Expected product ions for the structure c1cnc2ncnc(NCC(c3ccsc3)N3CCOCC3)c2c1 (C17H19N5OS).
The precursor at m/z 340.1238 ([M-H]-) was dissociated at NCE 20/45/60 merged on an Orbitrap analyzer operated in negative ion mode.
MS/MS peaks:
145.051 ... 13 [C7H5N4-]; 158.059 ... 20 [C8H6N4-]; 340.124 ... 100
